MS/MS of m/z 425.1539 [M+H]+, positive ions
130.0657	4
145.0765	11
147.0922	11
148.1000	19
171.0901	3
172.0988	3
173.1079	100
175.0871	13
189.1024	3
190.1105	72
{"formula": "C23H24N2O4S", "fragments": "190.1105 C11H14N2O+, 175.0871 C10H11N2O+, 173.1079 C11H13N2+, 148.1000 C9H12N2+, 147.0922 C9H11N2+", "smiles": "c12c(cccc1NC(C)=O)CCCN2S(=O)(=O)c1ccc(OCC)c2ccccc12", "instrument": "Bruker timsTOF Pro 2", "collision_energy": "stepped 20/40/60 eV", "ccs": "190.2"}
